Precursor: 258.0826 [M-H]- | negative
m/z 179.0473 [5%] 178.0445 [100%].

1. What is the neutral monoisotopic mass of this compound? 259.0892
2. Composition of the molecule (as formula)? C12H13N5S
3. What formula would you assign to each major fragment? 178.0445 C8H8N3S-
4. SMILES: c1sc2nc(C)nc(NCc3ncc[nH]3)c2c1C
5. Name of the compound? N-[(1H-imidazol-2-yl)methyl]-2,5-dimethylthieno[2,3-d]pyrimidin-4-amine
6. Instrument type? Bruker timsTOF Pro 2
7. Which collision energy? 20 eV
8. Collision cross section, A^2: 160.1
